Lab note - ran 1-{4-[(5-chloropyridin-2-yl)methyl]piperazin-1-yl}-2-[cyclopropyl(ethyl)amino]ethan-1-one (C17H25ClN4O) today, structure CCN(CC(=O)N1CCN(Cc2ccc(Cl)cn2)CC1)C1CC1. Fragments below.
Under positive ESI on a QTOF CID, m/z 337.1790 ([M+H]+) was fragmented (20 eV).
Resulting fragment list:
intense: 98.097 [C6H12N+] 100.112 [C6H14N+] 126.092 [C7H12NO+] 337.180 [C17H26ClN4O+] | moderate: 257.129 | faint: 212.095 [C10H15ClN3+] 319.169 [C17H24ClN4+]
Ion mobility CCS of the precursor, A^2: 187.8
